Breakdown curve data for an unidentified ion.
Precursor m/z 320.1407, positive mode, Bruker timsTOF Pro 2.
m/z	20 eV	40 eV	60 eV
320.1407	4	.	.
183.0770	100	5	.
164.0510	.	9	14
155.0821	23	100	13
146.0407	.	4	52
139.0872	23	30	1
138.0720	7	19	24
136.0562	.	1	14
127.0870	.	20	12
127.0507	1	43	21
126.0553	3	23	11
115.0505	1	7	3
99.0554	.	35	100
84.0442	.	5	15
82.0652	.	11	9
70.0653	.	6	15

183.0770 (C8H11N2O3+) dominates at low energy and 99.0554 (C4H7N2O+) at high energy.
Which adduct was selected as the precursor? [M+H]+. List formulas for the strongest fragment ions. 183.0770 C8H11N2O3+; 164.0510 C9H7FNO+; 146.0407 C9H5FN+; 138.0720 C8H9FN+; 136.0562 C8H7FN+; 127.0870 C6H11N2O+; 127.0507 C5H7N2O2+; 126.0553 C6H8NO2+. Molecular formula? C16H18FN3O3. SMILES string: CN1CC(=O)N(CCCC(=O)N2CCc3cccc(F)c32)C1=O.
